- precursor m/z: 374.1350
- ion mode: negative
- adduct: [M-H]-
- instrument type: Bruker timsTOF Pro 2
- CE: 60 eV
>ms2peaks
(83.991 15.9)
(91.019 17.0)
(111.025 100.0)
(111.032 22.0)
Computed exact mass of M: 375.1417. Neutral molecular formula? C19H22FN3O2S. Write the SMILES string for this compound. O=C(NC(c1nccs1)C1CC1)N1CCC(Oc2ccc(F)cc2)CC1. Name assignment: N-[cyclopropyl(1,3-thiazol-2-yl)methyl]-4-(4-fluorophenoxy)piperidine-1-carboxamide.
